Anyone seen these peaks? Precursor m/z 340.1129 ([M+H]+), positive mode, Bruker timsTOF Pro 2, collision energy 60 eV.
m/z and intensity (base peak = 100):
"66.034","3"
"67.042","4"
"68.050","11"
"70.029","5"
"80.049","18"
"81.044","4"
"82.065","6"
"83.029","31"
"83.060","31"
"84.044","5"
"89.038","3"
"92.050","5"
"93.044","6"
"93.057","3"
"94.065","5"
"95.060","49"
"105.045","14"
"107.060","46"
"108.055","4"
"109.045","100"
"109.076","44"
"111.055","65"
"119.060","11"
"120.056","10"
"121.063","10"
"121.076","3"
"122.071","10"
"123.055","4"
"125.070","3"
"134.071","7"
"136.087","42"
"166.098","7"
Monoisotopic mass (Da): 339.1053. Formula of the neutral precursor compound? C15H18FN3O3S. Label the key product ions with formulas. 111.055 C5H7N2O+; 109.045 C7H6F+; 95.060 C5H7N2+. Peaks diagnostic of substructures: 109.045 = fluorobenzyl. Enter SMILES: Cc1c(F)cccc1S(=O)(=O)N1CCOC(c2cnn(C)c2)C1.
